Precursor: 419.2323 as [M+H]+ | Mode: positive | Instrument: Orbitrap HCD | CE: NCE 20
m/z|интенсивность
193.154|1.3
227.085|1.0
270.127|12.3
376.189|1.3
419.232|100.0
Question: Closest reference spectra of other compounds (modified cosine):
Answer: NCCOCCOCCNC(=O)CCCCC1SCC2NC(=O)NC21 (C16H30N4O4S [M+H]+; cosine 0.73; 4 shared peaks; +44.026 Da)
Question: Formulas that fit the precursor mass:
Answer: C18H34N4O5S (+0.1 ppm), C13H33Cl2FN10 (-0.1 ppm), C22H34F3O2P (+0.4 ppm), C21H33F3N2OS (-3.7 ppm); 44 CHNOPSFCl formulas within 5 ppm
Question: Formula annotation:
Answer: C18H34N4O5S
Question: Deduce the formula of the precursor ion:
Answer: C18H35N4O5S+
Question: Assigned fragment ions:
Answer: 270.127 C12H20N3O2S+
Question: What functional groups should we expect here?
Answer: amide, primary amine, urea, thioether
Question: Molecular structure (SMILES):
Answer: NCCOCCOCCOCCNC(=O)CCCCC1SCC2NC(=O)NC21
Question: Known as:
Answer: Biotin-PEG3-Amine
